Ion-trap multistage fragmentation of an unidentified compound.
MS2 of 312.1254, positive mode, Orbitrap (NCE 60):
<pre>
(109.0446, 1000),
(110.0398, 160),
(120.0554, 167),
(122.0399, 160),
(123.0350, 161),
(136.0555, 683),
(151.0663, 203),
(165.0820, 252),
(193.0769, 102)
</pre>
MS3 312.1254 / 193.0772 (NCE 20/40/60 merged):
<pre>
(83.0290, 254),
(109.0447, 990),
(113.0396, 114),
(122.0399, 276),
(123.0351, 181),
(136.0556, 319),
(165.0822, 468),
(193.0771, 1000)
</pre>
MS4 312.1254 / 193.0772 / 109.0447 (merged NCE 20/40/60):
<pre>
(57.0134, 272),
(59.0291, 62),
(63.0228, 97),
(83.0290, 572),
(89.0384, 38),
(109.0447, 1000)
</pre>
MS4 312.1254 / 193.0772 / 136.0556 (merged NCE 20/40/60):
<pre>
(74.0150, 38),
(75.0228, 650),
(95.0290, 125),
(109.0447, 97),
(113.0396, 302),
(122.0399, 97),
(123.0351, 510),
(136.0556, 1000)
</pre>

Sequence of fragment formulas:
C16H15FN5O+, minus C6H5N3 gives C10H10FN2O+, minus C2H3NO gives C8H7FN+
- Which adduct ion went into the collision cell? [M+H]+
- Molecular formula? C16H14FN5O
- Annotation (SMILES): c1ccc2nn(CC(=O)NN=C(C)c3ccc(F)cc3)nc2c1
